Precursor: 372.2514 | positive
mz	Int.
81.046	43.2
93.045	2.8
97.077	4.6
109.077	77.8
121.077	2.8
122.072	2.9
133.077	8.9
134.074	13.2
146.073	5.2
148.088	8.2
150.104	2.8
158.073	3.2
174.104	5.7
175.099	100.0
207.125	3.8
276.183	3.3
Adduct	[M+H]+
Candidate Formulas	C19H29N7O (+2.1 ppm), C23H33NO3 (-5.2 ppm), C14H35FN5O3P (-5.5 ppm); 26 CHNOPSFCl formulas within 10 ppm
Formula	C19H29N7O
Fragments	175.099 C9H11N4+; 109.077 C6H9N2+; 81.046 C4H5N2+
Smiles	CCn1ccnc1CNC1CCN(c2nc(C(=O)N(C)C)nc(C)c2C)C1
Instrument	Bruker timsTOF Pro 2
Collision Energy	60 eV
Ccs	191.6
